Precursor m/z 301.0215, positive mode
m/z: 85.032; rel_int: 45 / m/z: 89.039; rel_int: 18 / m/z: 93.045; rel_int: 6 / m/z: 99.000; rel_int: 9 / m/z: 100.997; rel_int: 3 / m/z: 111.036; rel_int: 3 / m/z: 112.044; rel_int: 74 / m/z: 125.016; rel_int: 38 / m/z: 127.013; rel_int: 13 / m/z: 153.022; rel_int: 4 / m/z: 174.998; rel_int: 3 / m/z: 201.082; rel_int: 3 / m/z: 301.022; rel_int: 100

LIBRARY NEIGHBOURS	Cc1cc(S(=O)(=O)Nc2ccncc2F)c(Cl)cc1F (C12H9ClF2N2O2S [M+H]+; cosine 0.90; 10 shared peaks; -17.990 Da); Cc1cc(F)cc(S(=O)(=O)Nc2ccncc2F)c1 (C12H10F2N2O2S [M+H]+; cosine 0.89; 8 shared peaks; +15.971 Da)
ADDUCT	[M+H]+
NEUTRAL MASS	300.0136
CANDIDATE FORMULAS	C12H10ClFN2O2S (+2.2 ppm), C16H7F2O2P (-3.2 ppm), C9H8ClF3N2O4 (+5.8 ppm), C13H8F3O3P (-7.0 ppm); 77 CHNOPSFCl formulas within 10 ppm
FORMULA	C12H10ClFN2O2S
SMILES	Cc1ccc(Cl)c(S(=O)(=O)Nc2ccncc2F)c1
INSTRUMENT	Bruker timsTOF Pro 2
COLLISION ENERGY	20/40/60 eV combined
CCS	163.7
